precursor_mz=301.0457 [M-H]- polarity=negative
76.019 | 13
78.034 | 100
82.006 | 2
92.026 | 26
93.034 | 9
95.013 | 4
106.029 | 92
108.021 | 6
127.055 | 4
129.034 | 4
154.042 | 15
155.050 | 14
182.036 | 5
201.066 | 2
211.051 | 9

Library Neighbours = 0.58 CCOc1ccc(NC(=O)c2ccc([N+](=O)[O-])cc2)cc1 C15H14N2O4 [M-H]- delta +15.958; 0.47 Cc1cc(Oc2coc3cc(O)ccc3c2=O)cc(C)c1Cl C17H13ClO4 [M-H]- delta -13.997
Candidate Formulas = C10H14F3O5P (-0.4 ppm), C9H19ClN2O3S2 (+1.4 ppm), C15H11FN2O2S (+1.5 ppm), C14H10N2O6 (-3.0 ppm), C10H7ClN10 (-4.6 ppm); 29 CHNOPSFCl formulas within 5 ppm
Formula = C14H10N2O6
Fragments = 211.051 C12H7N2O2-; 108.021 C6H4O2-; 106.029 C6H4NO-; 93.034 C6H5O-; 92.026 C6H4O-
Smiles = O=C(O)c1cc(N=Nc2ccc(O)c(C(=O)O)c2)ccc1O
Name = Olsalazine
Instrument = Orbitrap ID-X
Collision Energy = NCE 60%
